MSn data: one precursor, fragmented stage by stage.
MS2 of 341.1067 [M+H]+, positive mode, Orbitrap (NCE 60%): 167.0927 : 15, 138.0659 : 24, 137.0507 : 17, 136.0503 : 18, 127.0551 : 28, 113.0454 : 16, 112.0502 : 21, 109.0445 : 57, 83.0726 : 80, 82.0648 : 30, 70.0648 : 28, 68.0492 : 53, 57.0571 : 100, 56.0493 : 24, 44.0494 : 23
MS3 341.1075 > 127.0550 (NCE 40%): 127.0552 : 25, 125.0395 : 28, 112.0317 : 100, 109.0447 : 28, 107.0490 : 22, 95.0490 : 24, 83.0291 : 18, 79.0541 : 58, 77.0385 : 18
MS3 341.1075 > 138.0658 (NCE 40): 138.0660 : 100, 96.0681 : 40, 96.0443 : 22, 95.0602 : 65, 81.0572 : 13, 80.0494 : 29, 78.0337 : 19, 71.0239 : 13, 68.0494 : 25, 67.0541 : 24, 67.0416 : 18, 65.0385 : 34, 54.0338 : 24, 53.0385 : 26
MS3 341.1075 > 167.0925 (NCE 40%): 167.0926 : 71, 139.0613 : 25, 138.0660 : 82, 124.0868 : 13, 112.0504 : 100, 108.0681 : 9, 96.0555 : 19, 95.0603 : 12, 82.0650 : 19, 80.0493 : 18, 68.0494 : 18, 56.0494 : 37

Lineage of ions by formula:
C14H18FN4O3S+ -(C8H10FNO2S)-> C6H8N3O+
C14H18FN4O3S+ -(C7H7FO2S)-> C7H11N4O+
1. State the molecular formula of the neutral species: C14H17FN4O3S
2. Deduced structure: Cc1cc(F)cc(S(=O)(=O)N2CCCC(c3n[nH]c(=O)[nH]3)C2)c1
